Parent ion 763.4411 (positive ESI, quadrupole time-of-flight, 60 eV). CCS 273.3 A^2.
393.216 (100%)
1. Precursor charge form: [2M+Na]+
2. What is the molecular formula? C22H30N2O3
3. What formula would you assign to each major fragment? 393.216 C22H30N2NaO3+
